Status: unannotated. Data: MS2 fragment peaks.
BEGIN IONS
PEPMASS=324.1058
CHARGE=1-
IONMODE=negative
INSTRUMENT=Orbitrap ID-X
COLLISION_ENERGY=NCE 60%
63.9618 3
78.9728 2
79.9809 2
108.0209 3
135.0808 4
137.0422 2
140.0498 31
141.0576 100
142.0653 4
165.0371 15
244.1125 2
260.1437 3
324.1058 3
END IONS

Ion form [M-H]-; neutral M computed as 324.1058 + 1.0073 = 325.1131.
The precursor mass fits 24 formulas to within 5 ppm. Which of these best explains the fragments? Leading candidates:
C9H17F2N7O2S -0.5 ppm, 100%
C14H20ClN5S +0.9 ppm, 92%
C11H15N7O5 -1.2 ppm, 93%
C19H19NO2S -1.8 ppm, 100%
Candidate C19H19NO2S preferred (-1.8 ppm, RDBE 11); candidates such as C9H17F2N7O2S achieve the same coverage only with more heteroatom kinds.
Here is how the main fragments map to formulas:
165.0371 C9H9OS-, loss of C10H9NO
142.0653 C10H8N-, loss of C9H10O2S
141.0576 C10H7N-, loss of C9H11O2S
140.0498 C10H6N-, loss of C9H12O2S
Annotated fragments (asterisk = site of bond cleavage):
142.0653 *Nc1cccc2ccccc12
141.0576 *Nc1cccc2ccccc12
140.0498 *Nc1cccc2ccccc12
Assigned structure Cc1cc(C)c(S(=O)(=O)Nc2cccc3ccccc23)c(C)c1; molecular formula C19H19NO2S.
